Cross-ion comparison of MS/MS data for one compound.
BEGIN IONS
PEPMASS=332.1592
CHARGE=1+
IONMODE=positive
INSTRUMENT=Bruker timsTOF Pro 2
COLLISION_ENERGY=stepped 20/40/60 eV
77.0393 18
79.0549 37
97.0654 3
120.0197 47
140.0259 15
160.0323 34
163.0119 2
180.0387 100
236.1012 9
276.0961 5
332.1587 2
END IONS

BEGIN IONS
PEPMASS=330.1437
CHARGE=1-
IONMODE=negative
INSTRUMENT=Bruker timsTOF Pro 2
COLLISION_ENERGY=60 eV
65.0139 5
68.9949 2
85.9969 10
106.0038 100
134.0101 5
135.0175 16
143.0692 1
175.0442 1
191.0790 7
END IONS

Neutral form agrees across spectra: 331.1519 from 332.1592 as [M+H]+, 331.1510 from 330.1437 as [M-H]-.
1. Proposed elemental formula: C15H20F3N3O2
2. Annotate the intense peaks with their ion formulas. from the [M+H]+ precursor, 276.0961 C11H13F3N3O2+; 236.1012 C9H13F3N3O+; 180.0387 C5H5F3N3O+; 160.0323 C5H4F2N3O+; 97.0654 C6H9O+
3. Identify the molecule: 1-tert-butyl-N-[(1S,4R)-4-(hydroxymethyl)cyclopent-2-en-1-yl]-5-(trifluoromethyl)-1H-pyrazole-4-carboxamide
4. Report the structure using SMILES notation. CC(C)(C)n1ncc(C(=O)NC2C=CC(CO)C2)c1C(F)(F)F
